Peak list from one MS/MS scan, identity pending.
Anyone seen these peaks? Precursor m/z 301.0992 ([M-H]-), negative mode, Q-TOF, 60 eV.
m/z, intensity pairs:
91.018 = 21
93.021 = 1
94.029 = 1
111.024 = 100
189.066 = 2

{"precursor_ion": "C16H14FN2O3-", "formula": "C16H15FN2O3", "smiles": "O=C(c1cccnc1O)N1CCC(Oc2cccc(F)c2)C1"}
